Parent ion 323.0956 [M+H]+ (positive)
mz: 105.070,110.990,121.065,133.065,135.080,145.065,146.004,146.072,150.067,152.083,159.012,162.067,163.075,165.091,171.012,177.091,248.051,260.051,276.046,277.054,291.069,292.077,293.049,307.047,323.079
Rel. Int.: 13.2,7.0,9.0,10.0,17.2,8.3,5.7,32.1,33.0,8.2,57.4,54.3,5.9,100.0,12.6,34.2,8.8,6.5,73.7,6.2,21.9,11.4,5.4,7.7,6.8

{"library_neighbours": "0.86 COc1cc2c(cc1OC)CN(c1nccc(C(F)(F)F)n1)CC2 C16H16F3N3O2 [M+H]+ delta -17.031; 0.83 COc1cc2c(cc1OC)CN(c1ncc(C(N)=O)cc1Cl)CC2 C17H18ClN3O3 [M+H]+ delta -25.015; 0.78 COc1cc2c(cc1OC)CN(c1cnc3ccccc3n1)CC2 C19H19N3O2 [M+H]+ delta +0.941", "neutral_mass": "322.0884", "formula": "C16H16ClFN2O2", "smiles": "COc1cc2c(cc1OC)CN(c1ncc(Cl)cc1F)CC2", "instrument": "Orbitrap ID-X", "collision_energy": "45% (normalized)"}
